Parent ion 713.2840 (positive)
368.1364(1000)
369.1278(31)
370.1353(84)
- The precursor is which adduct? [2M+Na]+
- Give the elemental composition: C13H23N5O4S
- Assign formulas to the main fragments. 368.1364 C13H23N5NaO4S+
- MS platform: Bruker timsTOF Pro 2
- CE: stepped 20/40/60 eV
- Collision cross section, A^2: 247.0
